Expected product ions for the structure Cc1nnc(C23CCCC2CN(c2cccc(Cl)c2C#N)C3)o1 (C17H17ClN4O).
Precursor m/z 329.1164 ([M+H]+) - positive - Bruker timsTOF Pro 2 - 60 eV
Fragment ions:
81.070=999 [C6H9+], 109.065=780, 79.055=520 [C6H7+], 192.081=277 [C14H10N+], 193.089=266 [C14H11N+], 111.056=264 [C5H7N2O+], 165.022=231 [C8H6ClN2+], 165.103=190 [C9H13N2O+]
CCS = 172.3
